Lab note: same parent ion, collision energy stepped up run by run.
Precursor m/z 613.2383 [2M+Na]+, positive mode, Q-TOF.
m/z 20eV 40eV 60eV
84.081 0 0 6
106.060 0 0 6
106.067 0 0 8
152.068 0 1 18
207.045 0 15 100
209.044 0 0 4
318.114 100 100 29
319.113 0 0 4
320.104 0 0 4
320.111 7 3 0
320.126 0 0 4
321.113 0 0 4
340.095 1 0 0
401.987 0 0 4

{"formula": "C15H21NO3S", "name": "(2R)-1-[4-(5-methylthiophen-2-yl)butanoyl]piperidine-2-carboxylic acid", "smiles": "Cc1ccc(CCCC(=O)N2CCCCC2C(=O)O)s1"}
